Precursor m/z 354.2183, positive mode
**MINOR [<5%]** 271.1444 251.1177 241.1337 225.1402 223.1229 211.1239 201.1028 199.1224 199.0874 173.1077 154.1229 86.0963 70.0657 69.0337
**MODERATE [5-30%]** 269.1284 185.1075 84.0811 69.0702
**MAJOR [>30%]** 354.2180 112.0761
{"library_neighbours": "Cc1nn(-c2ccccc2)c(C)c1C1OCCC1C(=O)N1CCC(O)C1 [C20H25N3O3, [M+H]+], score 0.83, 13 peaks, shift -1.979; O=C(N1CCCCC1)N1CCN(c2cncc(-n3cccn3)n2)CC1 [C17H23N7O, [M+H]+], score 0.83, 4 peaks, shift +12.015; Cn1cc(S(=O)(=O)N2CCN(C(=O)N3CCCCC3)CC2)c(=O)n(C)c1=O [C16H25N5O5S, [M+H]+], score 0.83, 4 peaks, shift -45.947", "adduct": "[M+H]+", "formula": "C21H27N3O2", "precursor_ion": "C21H28N3O2+", "fragments": "185.1075 C12H13N2+; 112.0761 C6H10NO+; 69.0702 C5H9+", "diagnostic_ions": "84.0811 = tetrahydropyridinium (piperidine type)", "rdbe": "10", "smiles": "Cc1nn(-c2ccccc2)c(C)c1C1OCCC1C(=O)N1CCCCC1", "name": "1-[(2S,3S)-2-(3,5-dimethyl-1-phenyl-1H-pyrazol-4-yl)oxolane-3-carbonyl]piperidine", "instrument": "Bruker timsTOF Pro 2", "collision_energy": "40 eV", "ccs": "189.7"}
